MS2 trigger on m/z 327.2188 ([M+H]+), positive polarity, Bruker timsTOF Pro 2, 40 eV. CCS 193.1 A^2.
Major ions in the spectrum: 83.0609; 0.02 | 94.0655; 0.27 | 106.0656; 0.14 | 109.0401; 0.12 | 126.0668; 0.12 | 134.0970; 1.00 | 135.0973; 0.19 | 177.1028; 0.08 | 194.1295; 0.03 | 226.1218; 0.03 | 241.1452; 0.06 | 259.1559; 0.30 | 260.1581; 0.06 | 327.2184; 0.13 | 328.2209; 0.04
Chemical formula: C19H26N4O
Candidate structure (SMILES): C1(n2ncc(C(=O)NC(C)(C)c3ccc(C)nc3)c2C)CCCC1
